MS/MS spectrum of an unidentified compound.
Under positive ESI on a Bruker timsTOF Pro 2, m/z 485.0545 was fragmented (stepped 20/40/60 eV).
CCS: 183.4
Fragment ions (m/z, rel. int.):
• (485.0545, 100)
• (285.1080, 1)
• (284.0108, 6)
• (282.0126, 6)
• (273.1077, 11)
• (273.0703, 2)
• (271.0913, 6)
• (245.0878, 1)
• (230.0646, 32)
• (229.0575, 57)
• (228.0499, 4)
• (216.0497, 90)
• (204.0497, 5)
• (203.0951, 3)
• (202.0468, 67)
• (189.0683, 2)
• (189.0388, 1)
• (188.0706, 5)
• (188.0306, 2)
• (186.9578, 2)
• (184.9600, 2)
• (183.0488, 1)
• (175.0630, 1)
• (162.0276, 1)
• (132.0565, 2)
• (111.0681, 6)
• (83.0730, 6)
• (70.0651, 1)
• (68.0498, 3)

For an [M+H]+ ion, the uncharged species has mass 485.0545 - 1.0073 = 484.0472 Da.
Allowing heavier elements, C18H16BrF3N6O2 fits at +0.4 ppm (RDBE 12).
Consistent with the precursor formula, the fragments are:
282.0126 C12H13BrNO2+, loss of C6H4F3N5
273.1077 C10H12F3N6+, loss of C8H5BrO2
271.0913 C10H10F3N6+, loss of C8H7BrO2
230.0646 C8H7F3N5+, loss of C10H10BrNO2
216.0497 C7H5F3N5+, loss of C11H12BrNO2
204.0497 C6H5F3N5+, loss of C12H12BrNO2
83.0730 C5H9N+, loss of C13H8BrF3N5O2
All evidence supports C18H16BrF3N6O2 with the connectivity O=C(COc1ccc(Br)cc1)N1CCN(c2cc(C(F)(F)F)nc3ncnn23)CC1.
